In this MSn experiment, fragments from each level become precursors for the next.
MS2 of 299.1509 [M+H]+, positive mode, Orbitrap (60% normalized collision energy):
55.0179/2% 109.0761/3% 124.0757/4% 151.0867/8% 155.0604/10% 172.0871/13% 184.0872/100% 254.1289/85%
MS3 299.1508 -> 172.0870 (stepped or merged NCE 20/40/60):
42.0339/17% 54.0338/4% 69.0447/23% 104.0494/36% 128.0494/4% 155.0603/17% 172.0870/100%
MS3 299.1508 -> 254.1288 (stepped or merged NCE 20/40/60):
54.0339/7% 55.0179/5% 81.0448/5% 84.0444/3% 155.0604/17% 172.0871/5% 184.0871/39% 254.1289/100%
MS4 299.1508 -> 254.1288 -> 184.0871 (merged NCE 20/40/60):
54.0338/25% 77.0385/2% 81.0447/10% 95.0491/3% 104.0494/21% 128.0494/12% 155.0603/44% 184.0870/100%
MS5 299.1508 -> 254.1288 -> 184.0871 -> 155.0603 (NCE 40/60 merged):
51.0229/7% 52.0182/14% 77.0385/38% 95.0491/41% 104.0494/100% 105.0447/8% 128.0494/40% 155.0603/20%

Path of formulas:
C16H19N4O2+ -(C6H9NO2)-> C10H10N3+
C16H19N4O2+ -(CH3NO)-> C15H16N3O+ -(C4H6O)-> C11H10N3+ -(CH3N)-> C10H7N2+
{"formula": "C16H18N4O2", "smiles": "NC(=O)C1(O)CCN(c2ccnc(-c3ccccc3)n2)CC1", "name": "4-hydroxy-1-(2-phenylpyrimidin-4-yl)piperidine-4-carboxamide"}
